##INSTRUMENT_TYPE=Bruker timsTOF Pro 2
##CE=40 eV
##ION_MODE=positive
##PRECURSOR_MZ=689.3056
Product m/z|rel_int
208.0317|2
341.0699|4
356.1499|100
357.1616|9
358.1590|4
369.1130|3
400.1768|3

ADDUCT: [2M+Na]+
FORMULA: C18H23NO5
NAME: 4-[1-(3-methoxyphenyl)cyclopentanecarbonyl]morpholine-2-carboxylic acid
SMILES: COc1cccc(C2(C(=O)N3CCOC(C(=O)O)C3)CCCC2)c1
